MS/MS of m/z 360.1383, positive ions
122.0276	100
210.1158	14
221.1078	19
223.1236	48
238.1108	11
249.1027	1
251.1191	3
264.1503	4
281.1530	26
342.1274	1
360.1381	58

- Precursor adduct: [M+H]+
- Possible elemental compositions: C16H15F2N7O (+1.1 ppm), C18H21N3O3S (+1.8 ppm), C10H26ClN7OS2 (-5.2 ppm), C17H24Cl2FN3 (-5.9 ppm), C9H20F2N7O4P (+7.7 ppm); 80 CHNOPSFCl formulas within 10 ppm
- Molecular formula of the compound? C18H21N3O3S
- What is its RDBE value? 10
- Elucidated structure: CCn1c2ccccc2c2cc(NC(=O)CN(C)S(C)(=O)=O)ccc21
- Instrument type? Bruker timsTOF Pro 2
- Which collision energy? 20 eV
- Collision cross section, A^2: 189.5
